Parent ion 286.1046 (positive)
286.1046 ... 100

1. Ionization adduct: [M+Na]+
2. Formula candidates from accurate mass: C14H17NO4 (-1.4 ppm), C8H18N5O3P (+2.5 ppm), C15H18FNS (+3.7 ppm), C7H17N7O2S (-4.0 ppm), C7H14FN7O3 (+4.4 ppm); 8 CHNOPSFCl formulas within 5 ppm
3. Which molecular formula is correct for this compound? C14H17NO4
4. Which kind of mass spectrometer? Orbitrap ID-X
5. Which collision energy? 30% (normalized)
